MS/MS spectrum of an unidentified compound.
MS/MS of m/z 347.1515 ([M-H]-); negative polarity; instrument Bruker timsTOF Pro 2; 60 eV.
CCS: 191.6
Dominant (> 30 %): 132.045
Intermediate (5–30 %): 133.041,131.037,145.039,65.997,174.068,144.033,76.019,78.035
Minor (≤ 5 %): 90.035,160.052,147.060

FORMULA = C20H20N4O2
RDBE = 13
GROUPS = nitrile; benzene ring; pyridine
SMILES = CCc1nn(Cc2cc3ccccc3n(C)c2=O)c(=O)c(C#N)c1CC
